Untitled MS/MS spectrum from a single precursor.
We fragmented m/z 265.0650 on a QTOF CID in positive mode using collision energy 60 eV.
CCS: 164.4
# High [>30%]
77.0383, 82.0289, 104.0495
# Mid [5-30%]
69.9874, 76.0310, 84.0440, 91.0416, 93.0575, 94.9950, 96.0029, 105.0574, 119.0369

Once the [M+H]+ adduct is accounted for, M = 265.0650 - 1.0073 = 264.0577 Da.
With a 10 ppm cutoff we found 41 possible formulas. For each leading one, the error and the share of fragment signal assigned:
C7H7F3N6O2 -2.0 ppm, 100%
C12H12N2O3S +3.3 ppm, 100%
C10H9FN6S -6.1 ppm, 100%
C9H10F2N2O5 +7.4 ppm, 100%
Peak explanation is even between C12H12N2O3S and C7H7F3N6O2. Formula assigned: C12H12N2O3S (+3.3 ppm, RDBE 8).
Interpretation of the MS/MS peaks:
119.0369 C7H5NO+, loss of C5H8NO2S
104.0495 C7H6N+, loss of C5H7NO3S
96.0029 C5H4S+, loss of C7H9N2O3
94.9950 C5H3S+, loss of C7H10N2O3
91.0416 C6H5N+, loss of C6H8NO3S
82.0289 C4H4NO+, loss of C8H9NO2S
77.0383 C6H5+, loss of C6H8N2O3S; phenyl
With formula C12H12N2O3S, the structure that explains the spectrum is S(C)(=O)c1cccc(NC(=O)c2cc(C)no2)c1.
